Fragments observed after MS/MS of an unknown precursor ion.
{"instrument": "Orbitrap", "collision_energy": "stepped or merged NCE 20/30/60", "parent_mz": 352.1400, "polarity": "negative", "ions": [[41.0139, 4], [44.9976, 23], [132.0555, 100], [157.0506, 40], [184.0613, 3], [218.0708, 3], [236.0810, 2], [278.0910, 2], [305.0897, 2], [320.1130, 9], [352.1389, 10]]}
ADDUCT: [M-H]-
FRAGMENTS: 320.1130 C17H14N5O2-; 157.0506 C8H5N4-; 132.0555 C7H6N3-; 41.0139 CHN2-
FORMULA: C18H19N5O3
SMILES: COc1cc(OC)c(C2N=C(N)Nc3nc4ccccc4n32)cc1OC
